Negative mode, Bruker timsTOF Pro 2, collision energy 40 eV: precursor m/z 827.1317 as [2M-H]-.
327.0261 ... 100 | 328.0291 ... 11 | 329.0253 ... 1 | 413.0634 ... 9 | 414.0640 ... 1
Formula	C17H16F2N2O6S
Precursor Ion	C34H31F4N4O12S2-
